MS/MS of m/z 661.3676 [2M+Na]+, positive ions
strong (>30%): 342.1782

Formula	C17H25N3O3
Fragments	342.1782 C17H25N3NaO3+
Rdbe	7
Instrument	Bruker timsTOF Pro 2
Collision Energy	40 eV
Ccs	254.3
